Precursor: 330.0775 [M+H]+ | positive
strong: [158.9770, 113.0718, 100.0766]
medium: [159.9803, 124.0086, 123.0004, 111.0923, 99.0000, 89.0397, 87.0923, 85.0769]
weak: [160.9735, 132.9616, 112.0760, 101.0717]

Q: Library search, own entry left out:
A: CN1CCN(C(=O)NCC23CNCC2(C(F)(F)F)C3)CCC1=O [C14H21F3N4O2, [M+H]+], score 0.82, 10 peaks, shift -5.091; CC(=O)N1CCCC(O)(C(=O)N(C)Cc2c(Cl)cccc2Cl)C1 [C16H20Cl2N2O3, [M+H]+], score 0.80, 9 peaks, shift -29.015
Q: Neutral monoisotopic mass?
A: 329.0698
Q: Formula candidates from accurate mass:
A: C21H7N5 (+0.2 ppm), C14H17Cl2N3O2 (+1.3 ppm), C9H16F5NO4S (-5.5 ppm); 80 CHNOPSFCl formulas within 10 ppm
Q: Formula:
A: C14H17Cl2N3O2
Q: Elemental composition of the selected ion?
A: C14H18Cl2N3O2+
Q: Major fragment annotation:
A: 158.9770 C7H5Cl2+; 124.0086 C7H5Cl+; 123.0004 C7H4Cl+; 113.0718 C5H9N2O+; 111.0923 C6H11N2+; 100.0766 C5H10NO+; 89.0397 C7H5+; 85.0769 C4H9N2+
Q: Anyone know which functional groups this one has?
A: lactam, urea, benzene ring, aryl chloride
Q: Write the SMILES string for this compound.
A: CN1CCN(C(=O)NCc2ccc(Cl)c(Cl)c2)CCC1=O
Q: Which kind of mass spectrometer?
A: Bruker timsTOF Pro 2
Q: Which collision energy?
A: 60 eV
Q: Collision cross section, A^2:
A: 168.0
